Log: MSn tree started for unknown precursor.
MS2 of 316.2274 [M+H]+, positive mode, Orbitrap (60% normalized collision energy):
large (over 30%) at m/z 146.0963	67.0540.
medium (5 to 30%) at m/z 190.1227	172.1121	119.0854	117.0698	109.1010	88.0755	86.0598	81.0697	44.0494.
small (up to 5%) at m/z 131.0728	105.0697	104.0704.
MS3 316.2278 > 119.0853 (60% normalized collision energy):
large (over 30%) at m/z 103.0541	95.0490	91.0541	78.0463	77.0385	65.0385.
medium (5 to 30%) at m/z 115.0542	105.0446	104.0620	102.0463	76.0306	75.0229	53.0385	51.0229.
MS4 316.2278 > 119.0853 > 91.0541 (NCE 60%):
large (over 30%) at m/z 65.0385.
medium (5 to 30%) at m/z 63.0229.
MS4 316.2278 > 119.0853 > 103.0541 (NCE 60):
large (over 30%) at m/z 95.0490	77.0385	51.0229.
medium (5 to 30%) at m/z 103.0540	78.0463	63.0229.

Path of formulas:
C20H30NO2+ -(C11H19NO2)-> C9H11+ -(C2H4)-> C7H7+
C20H30NO2+ -(C11H19NO2)-> C9H11+ -(CH4)-> C8H7+
1. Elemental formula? C20H29NO2
2. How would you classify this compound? Organoheterocyclic compounds / Tetrahydroisoquinolines
3. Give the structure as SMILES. OC(COCC1CC2CCC1C2)CN1CCc2ccccc2C1
